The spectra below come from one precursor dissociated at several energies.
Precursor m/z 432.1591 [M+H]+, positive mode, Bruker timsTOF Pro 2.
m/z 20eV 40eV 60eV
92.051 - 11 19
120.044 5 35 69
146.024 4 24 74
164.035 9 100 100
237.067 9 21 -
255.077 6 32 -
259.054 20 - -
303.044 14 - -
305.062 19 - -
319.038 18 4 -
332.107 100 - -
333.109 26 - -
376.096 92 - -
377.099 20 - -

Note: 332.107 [C16H18N3O3S+] is the top peak at low CE, replaced by 164.035 [C8H6NO3+] once the energy is high.
Fragment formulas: 376.096 C17H18N3O5S+, 332.107 C16H18N3O3S+, 319.038 C14H11N2O5S+, 303.044 C14H11N2O4S+, 259.054 C13H11N2O2S+, 255.077 C14H11N2O3+, 237.067 C14H9N2O2+, 164.035 C8H6NO3+
What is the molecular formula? C21H25N3O5S
Enter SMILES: CC(C)(C)OC(=O)Nc1ccc(C(=O)Nc2cccc(S(=O)(=O)NC3CC3)c2)cc1
